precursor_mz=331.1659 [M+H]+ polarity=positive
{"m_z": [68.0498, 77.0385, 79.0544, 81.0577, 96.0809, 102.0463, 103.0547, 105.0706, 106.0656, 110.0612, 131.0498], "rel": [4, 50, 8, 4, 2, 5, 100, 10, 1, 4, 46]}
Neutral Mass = 330.1580
Formula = C18H22N2O4
Precursor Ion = C18H23N2O4+
Smiles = Cc1noc(C)c1CC(C)C(=O)NCCc1ccc(C(=O)O)cc1
Instrument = Bruker timsTOF Pro 2
Collision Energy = 60 eV
Ccs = 166.6
